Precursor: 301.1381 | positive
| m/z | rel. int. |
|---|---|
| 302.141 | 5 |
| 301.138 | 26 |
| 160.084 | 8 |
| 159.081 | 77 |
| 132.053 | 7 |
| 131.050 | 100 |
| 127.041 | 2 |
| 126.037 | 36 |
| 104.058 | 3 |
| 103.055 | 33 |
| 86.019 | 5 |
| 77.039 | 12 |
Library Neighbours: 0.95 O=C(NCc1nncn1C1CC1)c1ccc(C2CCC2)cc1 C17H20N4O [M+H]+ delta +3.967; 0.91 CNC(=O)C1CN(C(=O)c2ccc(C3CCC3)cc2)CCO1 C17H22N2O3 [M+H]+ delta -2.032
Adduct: [M+H]+
Candidate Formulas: C14H21FN2O2S (+0.2 ppm), C17H20N2OS (+4.0 ppm), C9H17ClN10 (-6.0 ppm), C18H21O2P (+9.7 ppm); 37 CHNOPSFCl formulas within 10 ppm
Formula: C17H20N2OS
Precursor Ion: C17H21N2OS+
Smiles: Cc1nc(CNC(=O)c2ccc(C3CCC3)cc2)sc1C
Instrument: Bruker timsTOF Pro 2
Collision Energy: 20/40/60 eV combined
